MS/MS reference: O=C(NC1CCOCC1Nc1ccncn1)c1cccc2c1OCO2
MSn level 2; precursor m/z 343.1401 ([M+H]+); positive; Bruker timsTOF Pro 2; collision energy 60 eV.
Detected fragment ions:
LARGE (over 30%): 149.0238 [C8H5O3+]. MEDIUM (5 to 30%): 65.0395 [C5H5+]	81.0453 [C4H5N2+]	83.0497 [C5H7O+]	95.0610 [C5H7N2+]	96.0563 [C4H6N3+]	108.0562 [C5H6N3+]	121.0288 [C7H5O2+]	122.0718 [C6H8N3+]. SMALL (up to 5%): 93.0341 [C6H5O+]	121.0765	131.0608 [C8H7N2+]	148.0872 [C8H10N3+]	150.0668 [C7H8N3O+].
CCS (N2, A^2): 184.8
